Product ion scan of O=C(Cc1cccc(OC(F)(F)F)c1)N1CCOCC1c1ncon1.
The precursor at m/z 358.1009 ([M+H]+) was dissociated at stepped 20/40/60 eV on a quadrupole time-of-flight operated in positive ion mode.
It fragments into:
strong (>30%): 86.060 [C4H8NO+] 156.078 175.037 [C8H6F3O+]
medium (5-30%): 83.030 109.045 288.085 [C13H13F3NO3+] 358.101 [C15H15F3N3O4+]
Collision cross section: 176.2
